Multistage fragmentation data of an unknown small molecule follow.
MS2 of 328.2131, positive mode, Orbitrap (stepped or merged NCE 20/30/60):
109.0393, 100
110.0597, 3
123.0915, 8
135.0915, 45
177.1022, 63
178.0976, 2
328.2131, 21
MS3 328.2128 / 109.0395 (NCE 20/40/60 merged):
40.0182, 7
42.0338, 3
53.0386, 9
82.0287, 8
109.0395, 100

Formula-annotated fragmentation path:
C18H26N5O+, minus C13H21N3 gives C5H5N2O+
ADDUCT: [M+H]+
FORMULA: C18H25N5O
SMILES: Cc1c(C(=O)NCc2ncccc2N(C)C)cnn1C1CCCC1
